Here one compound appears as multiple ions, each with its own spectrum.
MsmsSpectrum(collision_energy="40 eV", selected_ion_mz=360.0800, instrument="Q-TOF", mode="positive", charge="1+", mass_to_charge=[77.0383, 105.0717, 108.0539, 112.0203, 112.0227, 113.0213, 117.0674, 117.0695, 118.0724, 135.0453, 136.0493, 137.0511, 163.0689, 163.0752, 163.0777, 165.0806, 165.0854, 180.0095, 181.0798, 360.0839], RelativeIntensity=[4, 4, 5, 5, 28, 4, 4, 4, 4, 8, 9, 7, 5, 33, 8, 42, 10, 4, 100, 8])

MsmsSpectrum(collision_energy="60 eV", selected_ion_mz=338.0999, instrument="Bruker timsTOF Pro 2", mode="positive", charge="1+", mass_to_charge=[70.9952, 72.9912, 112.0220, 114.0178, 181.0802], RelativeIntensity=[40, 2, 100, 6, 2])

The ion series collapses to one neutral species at 337.0908 from 360.0800 as [M+Na]+, 337.0926 from 338.0999 as [M+H]+.
1. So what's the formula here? C15H19N3O2S2
2. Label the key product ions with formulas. from the [M+H]+ precursor, 112.0220 C5H6NS+
3. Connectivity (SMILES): CCOC(=O)c1csc(C2CCCN2Cc2csc(C)n2)n1
